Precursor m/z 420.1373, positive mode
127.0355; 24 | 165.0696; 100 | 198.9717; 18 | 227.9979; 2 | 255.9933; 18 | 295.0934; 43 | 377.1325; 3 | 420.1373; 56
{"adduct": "[M+H]+", "formula": "C20H19F2N3O5", "class": "Pyridines and derivatives / Pyridinecarboxylic acids and derivatives", "smiles": "CC1CCOC2Cn3cc(C(=O)NCc4ccc(F)cc4F)c(=O)c(O)c3C(=O)N12", "name": "Dolutegravir", "instrument": "Orbitrap ID-X", "collision_energy": "NCE 20%"}
